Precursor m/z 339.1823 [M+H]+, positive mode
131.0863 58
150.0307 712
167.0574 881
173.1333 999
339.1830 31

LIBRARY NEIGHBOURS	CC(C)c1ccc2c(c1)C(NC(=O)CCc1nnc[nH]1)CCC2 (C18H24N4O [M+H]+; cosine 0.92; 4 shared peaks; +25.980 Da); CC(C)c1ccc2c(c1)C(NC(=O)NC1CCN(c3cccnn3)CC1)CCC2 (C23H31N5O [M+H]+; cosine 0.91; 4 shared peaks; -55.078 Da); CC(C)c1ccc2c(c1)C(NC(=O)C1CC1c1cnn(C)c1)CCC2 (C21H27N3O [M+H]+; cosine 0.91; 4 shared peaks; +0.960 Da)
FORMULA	C19H22N4O2
RDBE	11
SMILES	CC(C)c1ccc2c(c1)C(NC(=O)c1nccnc1C(N)=O)CCC2
INSTRUMENT	Bruker timsTOF Pro 2
COLLISION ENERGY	20 eV
CCS	186.5
